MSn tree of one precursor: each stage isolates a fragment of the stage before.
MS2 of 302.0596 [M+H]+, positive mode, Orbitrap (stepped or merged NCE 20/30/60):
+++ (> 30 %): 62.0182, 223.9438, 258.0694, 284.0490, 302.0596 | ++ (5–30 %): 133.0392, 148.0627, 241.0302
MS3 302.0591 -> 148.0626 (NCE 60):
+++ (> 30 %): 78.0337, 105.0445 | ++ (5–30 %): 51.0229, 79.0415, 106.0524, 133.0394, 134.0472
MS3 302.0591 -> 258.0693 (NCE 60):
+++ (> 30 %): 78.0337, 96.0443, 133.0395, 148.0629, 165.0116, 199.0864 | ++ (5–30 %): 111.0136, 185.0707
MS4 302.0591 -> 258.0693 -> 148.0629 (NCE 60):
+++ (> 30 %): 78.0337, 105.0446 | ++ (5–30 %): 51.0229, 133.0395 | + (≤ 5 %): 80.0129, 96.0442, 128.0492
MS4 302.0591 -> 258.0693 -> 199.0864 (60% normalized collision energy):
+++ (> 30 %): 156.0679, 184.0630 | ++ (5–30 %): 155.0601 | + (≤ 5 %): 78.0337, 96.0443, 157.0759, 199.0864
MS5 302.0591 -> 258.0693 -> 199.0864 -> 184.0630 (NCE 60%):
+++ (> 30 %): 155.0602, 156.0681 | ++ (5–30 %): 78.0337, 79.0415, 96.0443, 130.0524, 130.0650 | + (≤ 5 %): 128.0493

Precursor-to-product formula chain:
C14H12N3O3S+ -(C6H4NO2S)-> C8H8N2O+
C14H12N3O3S+ -(CO2)-> C13H12N3OS+ -(C5H4NS)-> C8H8N2O+
C14H12N3O3S+ -(CO2)-> C13H12N3OS+ -(CHNS)-> C12H11N2O+ -(CH3)-> C11H8N2O+
1. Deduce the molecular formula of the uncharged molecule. C14H11N3O3S
2. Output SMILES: O(C)c1ccc2nc(Sc3ncccc3C(=O)O)[nH]c2c1
